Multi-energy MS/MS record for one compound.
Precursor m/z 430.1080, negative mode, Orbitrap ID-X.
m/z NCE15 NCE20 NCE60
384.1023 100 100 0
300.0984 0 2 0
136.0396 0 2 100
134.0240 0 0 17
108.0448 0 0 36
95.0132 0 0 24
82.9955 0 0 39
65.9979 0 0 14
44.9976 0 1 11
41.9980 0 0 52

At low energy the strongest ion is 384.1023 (C19H18N3O4S-), but at high energy 136.0396 (C7H6NO2-) outgrows it.
What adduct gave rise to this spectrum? [M+HCOO]-
Q: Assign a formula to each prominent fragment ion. 384.1023 C19H18N3O4S-; 136.0396 C7H6NO2-; 134.0240 C7H4NO2-; 108.0448 C6H6NO-; 82.9955 C4H3S-; 44.9976 CHO2-; 41.9980 CNO-
Neutral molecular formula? C19H19N3O4S
Structure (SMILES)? O=C(NC1CC2CC1N(C(=O)Nc1ccc3c(c1)OCO3)C2)c1cccs1
